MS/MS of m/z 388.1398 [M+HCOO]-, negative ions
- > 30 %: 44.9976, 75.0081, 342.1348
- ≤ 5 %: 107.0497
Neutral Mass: 343.1420
Candidate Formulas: C11H25N3O7S (+0.8 ppm), C19H21NO5 (-1.1 ppm), C14H30ClNO2S2 (+2.8 ppm), C14H24F3NO3S (-3.8 ppm); 27 CHNOPSFCl formulas within 5 ppm
Formula: C19H21NO5
Fragments: 342.1348 C19H20NO5-, 107.0497 C7H7O-, 44.9976 CHO2-
Smiles: Cc1ccccc1OCC(=O)NCC(C)(O)c1ccc2c(c1)OCO2
Instrument: Orbitrap ID-X
Collision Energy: NCE 20
